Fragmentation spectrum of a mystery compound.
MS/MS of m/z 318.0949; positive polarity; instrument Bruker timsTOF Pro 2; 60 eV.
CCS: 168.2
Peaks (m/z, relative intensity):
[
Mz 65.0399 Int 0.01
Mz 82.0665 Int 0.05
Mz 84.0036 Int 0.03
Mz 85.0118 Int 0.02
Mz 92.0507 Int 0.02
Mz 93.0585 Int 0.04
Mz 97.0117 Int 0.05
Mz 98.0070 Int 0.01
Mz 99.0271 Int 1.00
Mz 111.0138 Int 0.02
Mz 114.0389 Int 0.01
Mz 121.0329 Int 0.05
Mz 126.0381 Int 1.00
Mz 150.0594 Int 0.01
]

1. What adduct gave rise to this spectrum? [M+H]+
2. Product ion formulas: 126.0381 C6H8NS+; 99.0271 C5H7S+; 97.0117 C5H5S+
3. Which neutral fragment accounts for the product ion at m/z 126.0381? C6H12N2O3S
4. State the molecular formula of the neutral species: C12H19N3O3S2
5. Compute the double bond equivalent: 5
6. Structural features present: urea; thiazole
7. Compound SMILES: CCc1cnc(CNC(=O)N2CCCS(=O)(=O)CC2)s1
8. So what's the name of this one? N-[(5-ethyl-1,3-thiazol-2-yl)methyl]-1,1-dioxo-1lambda6,4-thiazepane-4-carboxamide
